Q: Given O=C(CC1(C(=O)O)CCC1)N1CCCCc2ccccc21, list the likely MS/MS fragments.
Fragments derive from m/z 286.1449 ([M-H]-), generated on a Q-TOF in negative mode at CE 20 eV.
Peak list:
major | 286.145 [C17H20NO3-] 146.098 [C10H12N-] 139.040 [C7H7O3-] 111.009 [C5H3O3-]
moderate | 95.050 [C6H7O-]
CCS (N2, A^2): 170.8
